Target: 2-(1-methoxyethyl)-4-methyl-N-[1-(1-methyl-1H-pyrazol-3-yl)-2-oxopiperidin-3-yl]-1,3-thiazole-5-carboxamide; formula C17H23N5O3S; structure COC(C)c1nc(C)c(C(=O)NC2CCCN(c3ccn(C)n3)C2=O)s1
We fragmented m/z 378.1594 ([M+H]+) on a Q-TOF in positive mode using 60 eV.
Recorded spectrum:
productMz <- c(112.076, 150.103, 124.022, 108.056, 156.048, 152.017, 110.072, 126.001)
height <- c(1000, 352, 153, 98, 86, 83, 75, 75)
assignment <- c(NA, "C8H12N3+", "C6H6NS+", "C5H6N3+", "C7H10NOS+", "C7H6NOS+", "C5H8N3+", "C5H4NOS+")
